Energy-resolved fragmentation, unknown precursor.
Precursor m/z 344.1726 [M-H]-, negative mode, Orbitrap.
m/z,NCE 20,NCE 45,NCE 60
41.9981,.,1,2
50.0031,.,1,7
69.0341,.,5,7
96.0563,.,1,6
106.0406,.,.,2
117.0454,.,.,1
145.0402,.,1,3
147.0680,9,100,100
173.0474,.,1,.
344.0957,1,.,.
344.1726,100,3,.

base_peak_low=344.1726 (C17H22N5O3-); base_peak_high=147.0680 (C7H7N4-)
Formula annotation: C17H23N5O3
What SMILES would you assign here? Cc1cc2nccc(NC(=O)N3CC(C)OC4(CCOCC4)C3)n2n1
